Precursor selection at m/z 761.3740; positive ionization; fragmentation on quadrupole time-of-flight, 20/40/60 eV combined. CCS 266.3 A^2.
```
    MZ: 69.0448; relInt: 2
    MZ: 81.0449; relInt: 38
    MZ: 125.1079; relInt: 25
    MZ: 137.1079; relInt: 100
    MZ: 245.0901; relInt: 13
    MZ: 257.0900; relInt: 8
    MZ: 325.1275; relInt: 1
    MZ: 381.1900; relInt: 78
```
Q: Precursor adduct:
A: [2M+H]+
Q: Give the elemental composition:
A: C19H23F3N4O
Q: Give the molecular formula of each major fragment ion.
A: 381.1900 C19H24F3N4O+; 257.0900 C12H12F3N2O+; 245.0901 C11H12F3N2O+; 125.1079 C7H13N2+; 81.0449 C4H5N2+
Q: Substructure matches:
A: lactam, secondary amine, benzene ring, pyrazole, trifluoromethyl
Q: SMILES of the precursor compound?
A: CC(C)(C)n1cc(CNC2CCN(c3ccccc3C(F)(F)F)C2=O)cn1
